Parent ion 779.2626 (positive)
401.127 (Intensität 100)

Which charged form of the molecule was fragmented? [2M+Na]+. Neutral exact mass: 378.1362. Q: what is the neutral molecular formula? C17H22N4O4S. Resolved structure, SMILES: COc1cccc(CS(=O)(=O)NC2CCCN(c3ccnn3C)C2=O)c1. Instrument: Bruker timsTOF Pro 2. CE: 40 eV. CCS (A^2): 259.4.
